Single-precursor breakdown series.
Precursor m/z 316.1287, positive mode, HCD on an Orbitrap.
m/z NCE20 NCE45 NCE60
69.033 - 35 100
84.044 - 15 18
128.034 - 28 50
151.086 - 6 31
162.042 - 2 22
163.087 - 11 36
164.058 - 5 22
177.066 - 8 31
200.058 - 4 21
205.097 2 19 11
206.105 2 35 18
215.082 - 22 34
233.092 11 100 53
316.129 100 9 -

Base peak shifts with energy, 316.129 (C16H18N3O4+) first, then 69.033 (C4H5O+) at the top of the ramp.
Question: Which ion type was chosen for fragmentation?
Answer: [M+H]+
Question: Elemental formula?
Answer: C16H17N3O4
Question: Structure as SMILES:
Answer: COc1cc(NC(=O)c2cc(C)on2)ccc1N1CCCC1=O
